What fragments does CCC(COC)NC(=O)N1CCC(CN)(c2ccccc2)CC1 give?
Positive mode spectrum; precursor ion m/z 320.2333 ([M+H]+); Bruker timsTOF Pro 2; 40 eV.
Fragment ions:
(174.128,100) [C12H16N+]  (129.070,33) [C10H9+]  (132.081,27) [C9H10N+]  (145.102,23) [C11H13+]  (91.055,19) [C7H7+]
(82.065,14) [C5H8N+]  (157.102,12) [C12H13+]  (146.099,9)  (117.070,8) [C9H9+]  (105.070,8) [C8H9+]
(142.078,6) [C11H10+]  (217.134,6) [C13H17N2O+]  (73.040,6) [C2H5N2O+]  (115.055,6) [C9H7+]  (131.086,5) [C10H11+]
(83.073,5) [C5H9N+]
